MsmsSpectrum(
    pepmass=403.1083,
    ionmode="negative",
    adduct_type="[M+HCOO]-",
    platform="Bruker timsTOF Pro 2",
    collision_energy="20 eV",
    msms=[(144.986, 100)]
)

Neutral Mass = 358.1096
Formula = C16H20ClFN2O4
Smiles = CNC(=O)C1(COC)CCCN1C(=O)COc1ccc(F)cc1Cl
Name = 1-[2-(2-chloro-4-fluorophenoxy)acetyl]-2-(methoxymethyl)-N-methylpyrrolidine-2-carboxamide
